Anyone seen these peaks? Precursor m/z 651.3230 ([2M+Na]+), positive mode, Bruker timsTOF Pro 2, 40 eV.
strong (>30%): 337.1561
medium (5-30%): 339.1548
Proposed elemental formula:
C15H26N2O3S
Precursor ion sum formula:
C30H52N4NaO6S2+
